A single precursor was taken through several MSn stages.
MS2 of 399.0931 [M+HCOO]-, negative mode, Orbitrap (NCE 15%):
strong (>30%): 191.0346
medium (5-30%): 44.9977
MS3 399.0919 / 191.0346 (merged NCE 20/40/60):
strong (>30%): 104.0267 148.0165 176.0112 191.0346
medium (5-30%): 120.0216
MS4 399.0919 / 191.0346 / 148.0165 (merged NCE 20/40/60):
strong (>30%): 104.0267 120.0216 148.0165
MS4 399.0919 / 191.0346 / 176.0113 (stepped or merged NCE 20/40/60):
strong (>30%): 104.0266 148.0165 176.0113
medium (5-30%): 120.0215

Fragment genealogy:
C17H19O11-, minus C7H12O7 gives C10H7O4-, minus C2H3O gives C8H4O3-
C17H19O11-, minus C7H12O7 gives C10H7O4-, minus CH3 gives C9H4O4-
formula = C16H18O9
class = Phenylpropanoids and polyketides > Coumarins and derivatives > Coumarin glycosides
smiles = OC1C(Oc2cc3oc(=O)ccc3cc2OC)OC(CO)C(O)C1O
name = Scopolin
